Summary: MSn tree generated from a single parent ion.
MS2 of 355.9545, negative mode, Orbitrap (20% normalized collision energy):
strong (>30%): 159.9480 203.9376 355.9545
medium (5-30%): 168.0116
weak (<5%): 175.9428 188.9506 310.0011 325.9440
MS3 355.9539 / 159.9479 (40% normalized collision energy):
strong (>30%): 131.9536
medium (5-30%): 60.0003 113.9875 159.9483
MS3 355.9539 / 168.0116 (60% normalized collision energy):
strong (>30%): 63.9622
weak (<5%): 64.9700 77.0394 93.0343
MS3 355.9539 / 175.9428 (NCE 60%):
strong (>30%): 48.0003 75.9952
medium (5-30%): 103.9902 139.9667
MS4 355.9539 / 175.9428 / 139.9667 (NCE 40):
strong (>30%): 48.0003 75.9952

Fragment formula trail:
C14H8Cl2NO4S-, minus C7H2Cl2O2 gives C7H6NO2S-
adduct: [M-H]-
formula: C14H9Cl2NO4S
smiles: O=C(c1cc(Cl)c(O)c(Cl)c1)N1CS(=O)(=O)c2ccccc21
name: Dotinurad
